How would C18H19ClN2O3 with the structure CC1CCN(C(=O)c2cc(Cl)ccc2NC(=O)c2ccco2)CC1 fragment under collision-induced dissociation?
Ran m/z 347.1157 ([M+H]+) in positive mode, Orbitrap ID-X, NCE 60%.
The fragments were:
abundant: m/z 100.1120 [C6H14N+] 179.9849 [C8H3ClNO2+]
less abundant: m/z 95.0127 [C5H3O2+] 123.9949 [C6H3ClN+] 248.0112 [C12H7ClNO3+]
low abundance: m/z 197.9955
